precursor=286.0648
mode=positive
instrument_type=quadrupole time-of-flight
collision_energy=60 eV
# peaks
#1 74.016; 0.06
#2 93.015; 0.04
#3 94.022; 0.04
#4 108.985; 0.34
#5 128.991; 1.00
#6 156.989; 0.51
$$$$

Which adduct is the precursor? [M+H]+
Monoisotopic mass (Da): 285.0568
Possible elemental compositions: C13H13ClFNO3 (+2.5 ppm), C11H12FN3O3S (-2.9 ppm), C11H10ClF2N5 (-6.2 ppm), C8H13F2N3O4S (-6.9 ppm), C15H12NO3P (+7.2 ppm); 42 CHNOPSFCl formulas within 10 ppm
Which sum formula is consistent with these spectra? C13H13ClFNO3
Deduced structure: CC1(C(=O)O)CCN(C(=O)c2cc(Cl)ccc2F)C1
